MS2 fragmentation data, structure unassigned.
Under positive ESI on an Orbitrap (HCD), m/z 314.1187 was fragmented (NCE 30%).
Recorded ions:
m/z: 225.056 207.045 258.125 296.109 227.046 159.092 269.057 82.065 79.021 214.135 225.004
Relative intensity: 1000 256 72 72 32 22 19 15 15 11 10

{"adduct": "[M+H]+", "formula": "C21H15NO2", "smiles": "Cc1cccc(NC(=O)c2cccc3c2C(=O)c2ccccc2-3)c1"}
